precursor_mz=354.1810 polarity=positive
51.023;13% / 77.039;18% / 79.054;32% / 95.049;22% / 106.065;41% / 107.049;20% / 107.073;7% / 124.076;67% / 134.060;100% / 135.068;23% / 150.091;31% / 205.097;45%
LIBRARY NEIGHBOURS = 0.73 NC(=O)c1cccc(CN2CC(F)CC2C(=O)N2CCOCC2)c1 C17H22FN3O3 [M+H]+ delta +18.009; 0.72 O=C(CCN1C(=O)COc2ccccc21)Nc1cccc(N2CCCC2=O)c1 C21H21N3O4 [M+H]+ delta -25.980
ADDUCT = [M+H]+
FORMULA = C20H23N3O3
FRAGMENTS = 205.097 C11H13N2O2+, 150.091 C9H12NO+, 134.060 C8H8NO+, 106.065 C7H8N+, 79.054 C6H7+
SMILES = COc1ccc(C)cc1N1CC(C(=O)NCc2cccc(C)n2)CC1=O
INSTRUMENT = Orbitrap ID-X, MSn scans merged into one pseudo-MS2
COLLISION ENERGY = merged NCE 20/30/40/60
